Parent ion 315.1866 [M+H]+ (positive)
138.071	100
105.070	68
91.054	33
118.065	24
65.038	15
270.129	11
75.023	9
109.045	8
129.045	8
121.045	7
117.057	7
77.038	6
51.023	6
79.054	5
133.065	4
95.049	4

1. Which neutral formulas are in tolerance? C19H23FN2O (-0.4 ppm), C9H21F3N8O (+0.9 ppm), C10H26N4O7 (-2.6 ppm), C14H23F5N2 (+3.8 ppm), C16H24F2N2O2 (-4.0 ppm); 10 CHNOPSFCl formulas within 5 ppm
2. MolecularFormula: C19H23FN2O
3. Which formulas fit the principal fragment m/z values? 270.129 C17H17FNO+; 138.071 C8H9FN+; 121.045 C8H6F+; 118.065 C8H8N+; 109.045 C7H6F+; 105.070 C8H9+; 91.054 C7H7+; 75.023 C6H3+
4. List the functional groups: amide, tertiary amine, benzene ring, aryl fluoride
5. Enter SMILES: C(CNC(=O)CCc1ccccc1)(c1ccc(F)cc1)N(C)C
6. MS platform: Orbitrap ID-X, MSn scans merged into one pseudo-MS2
7. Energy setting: merged NCE 15/20/30/40/60
